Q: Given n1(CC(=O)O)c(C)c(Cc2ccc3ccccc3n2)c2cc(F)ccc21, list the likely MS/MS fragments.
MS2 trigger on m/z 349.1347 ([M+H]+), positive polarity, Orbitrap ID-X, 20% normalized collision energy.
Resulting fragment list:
349.1344;100
162.0714;29
305.1451;22
242.0120;14
198.0221;7
156.0808;4
170.0273;4
